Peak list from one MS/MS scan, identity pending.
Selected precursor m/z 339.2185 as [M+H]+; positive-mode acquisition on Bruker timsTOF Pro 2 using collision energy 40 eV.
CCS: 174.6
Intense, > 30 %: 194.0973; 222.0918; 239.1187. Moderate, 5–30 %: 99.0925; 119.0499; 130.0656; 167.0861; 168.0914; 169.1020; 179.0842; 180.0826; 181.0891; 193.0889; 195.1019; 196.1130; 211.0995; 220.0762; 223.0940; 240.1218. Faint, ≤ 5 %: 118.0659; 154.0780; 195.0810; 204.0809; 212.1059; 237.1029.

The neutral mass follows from [M+H]+ as 339.2185 - 1.0073 = 338.2112 Da.
Within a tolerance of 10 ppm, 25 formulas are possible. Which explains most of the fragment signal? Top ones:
C12H28ClFN8 +0.8 ppm, 55%
C20H26N4O +1.7 ppm, 82%
C10H24F2N10O +2.8 ppm, 69%
C12H30N6O3S +3.6 ppm, 83%
Result: C20H26N4O (+1.7 ppm, RDBE 10). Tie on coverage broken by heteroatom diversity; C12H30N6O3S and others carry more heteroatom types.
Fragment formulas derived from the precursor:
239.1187 C15H15N2O+, loss of C5H12N2
222.0918 C15H12NO+, loss of C5H15N3
196.1130 C14H14N+, loss of C6H13N3O
194.0973 C14H12N+, loss of C6H15N3O
181.0891 C13H11N+, loss of C7H16N3O
180.0826 C13H10N+, loss of C7H17N3O
179.0842 C14H11+, loss of C6H16N4O
These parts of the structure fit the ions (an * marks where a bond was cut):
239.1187 *Cc1cccc(NCc2cccc(C(N)=O)c2)c1
222.0918 *Cc1cccc(NCc2cccc(C(*)=O)c2)c1
196.1130 *Cc1cccc(NCc2cccc(*)c2)c1
194.0973 *Cc1cccc(NCc2cccc(*)c2)c1
So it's CN1CCN(Cc2cccc(NCc3cccc(C(N)=O)c3)c2)CC1, which fits C20H26N4O.
